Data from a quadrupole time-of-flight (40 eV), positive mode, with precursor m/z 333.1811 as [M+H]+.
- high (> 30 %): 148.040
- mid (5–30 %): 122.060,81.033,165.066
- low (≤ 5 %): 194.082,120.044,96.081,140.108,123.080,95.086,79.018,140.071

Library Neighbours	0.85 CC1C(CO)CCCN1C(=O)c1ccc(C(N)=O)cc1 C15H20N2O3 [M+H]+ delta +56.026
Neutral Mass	332.1736
Formula	C18H24N2O4
Smiles	CCOC(=O)c1[nH]c(C)c(C(=O)NC(C)CCc2ccco2)c1C
